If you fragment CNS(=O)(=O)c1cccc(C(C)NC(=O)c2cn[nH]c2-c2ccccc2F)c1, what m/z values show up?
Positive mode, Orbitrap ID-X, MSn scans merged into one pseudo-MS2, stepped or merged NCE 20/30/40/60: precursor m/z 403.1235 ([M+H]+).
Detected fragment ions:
peakList = [(206.072, 78), (198.058, 22), (189.046, 100), (169.032, 9), (163.067, 15), (162.035, 27), (134.040, 17), (133.045, 11), (122.040, 6), (116.049, 10), (107.029, 14), (105.070, 26), (103.054, 10), (95.049, 9), (93.996, 8), (79.054, 8)]
